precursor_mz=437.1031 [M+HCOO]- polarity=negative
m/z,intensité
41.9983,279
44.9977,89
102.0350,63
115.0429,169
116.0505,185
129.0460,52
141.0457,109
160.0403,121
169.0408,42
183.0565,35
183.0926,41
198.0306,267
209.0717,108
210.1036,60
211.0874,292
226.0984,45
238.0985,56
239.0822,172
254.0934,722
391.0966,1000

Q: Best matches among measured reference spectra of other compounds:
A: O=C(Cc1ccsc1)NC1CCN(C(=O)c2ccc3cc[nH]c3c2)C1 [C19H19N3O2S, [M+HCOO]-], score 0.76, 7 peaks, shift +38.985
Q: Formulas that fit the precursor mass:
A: C10H18FN10O2PS (-1.9 ppm), C21H17ClN4O2 (+2.3 ppm), C27H12N4 (-3.3 ppm), C18H21Cl2F3N2 (+3.8 ppm), C16H22F6S2 (-4.6 ppm); 91 CHNOPSFCl formulas within 5 ppm
Q: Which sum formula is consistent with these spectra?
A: C21H17ClN4O2
Q: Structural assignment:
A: c1(C(=O)N2CCCC2c2nc(-c3cccc(Cl)c3)no2)cccc2[nH]ccc12
Q: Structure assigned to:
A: 4-{2-[3-(3-CHLOROPHENYL)-1,2,4-OXADIAZOL-5-YL]PYRROLIDINE-1-CARBONYL}-1H-INDOLE
Q: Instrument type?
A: Orbitrap ID-X, MSn scans merged into one pseudo-MS2
Q: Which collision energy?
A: merged NCE 15/20/40/60
